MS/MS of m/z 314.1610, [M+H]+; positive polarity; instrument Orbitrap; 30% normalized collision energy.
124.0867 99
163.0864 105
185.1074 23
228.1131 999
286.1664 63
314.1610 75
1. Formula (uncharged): C16H19N5O2
2. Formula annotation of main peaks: 286.1664 C15H20N5O+, 228.1131 C13H14N3O+, 163.0864 C9H11N2O+
3. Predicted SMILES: Cn1nccc1-c1ccc(CCNC(=O)N2CCNC2=O)cc1
